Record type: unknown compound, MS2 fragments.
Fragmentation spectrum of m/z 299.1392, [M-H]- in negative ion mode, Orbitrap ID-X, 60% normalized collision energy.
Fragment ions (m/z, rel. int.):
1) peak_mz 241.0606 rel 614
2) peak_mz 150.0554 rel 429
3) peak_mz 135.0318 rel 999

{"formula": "C17H20N2O3", "smiles": "CCCOc1ccc(CNC(=O)c2cccnc2)cc1OC"}
